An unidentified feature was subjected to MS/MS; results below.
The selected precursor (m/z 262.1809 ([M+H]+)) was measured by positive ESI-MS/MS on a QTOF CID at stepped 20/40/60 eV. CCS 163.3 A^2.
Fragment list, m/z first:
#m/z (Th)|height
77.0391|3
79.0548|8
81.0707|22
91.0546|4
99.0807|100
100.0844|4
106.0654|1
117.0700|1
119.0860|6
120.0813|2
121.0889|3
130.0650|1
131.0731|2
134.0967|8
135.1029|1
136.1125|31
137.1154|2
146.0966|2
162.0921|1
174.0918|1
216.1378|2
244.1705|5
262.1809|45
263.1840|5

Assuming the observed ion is [M+H]+, M is 262.1809 - 1.0073 = 261.1736 Da.
Mass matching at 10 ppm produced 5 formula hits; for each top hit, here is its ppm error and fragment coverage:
C9H23N7S +0.2 ppm, 20%
C13H24FNO3 -1.5 ppm, 49%
C16H23NO2 +2.9 ppm, 83%
C11H24ClN5 +6.1 ppm, 1%
C9H20FN7O +8.8 ppm, 70%
The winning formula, C16H23NO2, shows a +2.9 ppm deviation and RDBE 6.
My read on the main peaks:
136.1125 C9H14N+, loss of C7H10O2
134.0967 C9H12N+, loss of C7H12O2
99.0807 C6H11O+, loss of C10H13NO
81.0707 C6H9+, loss of C10H15NO2
79.0548 C6H7+, loss of C10H17NO2
Identified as CC1CCOC(C(=O)Nc2c(C)cc(C)cc2C)C1 (molecular formula C16H23NO2).
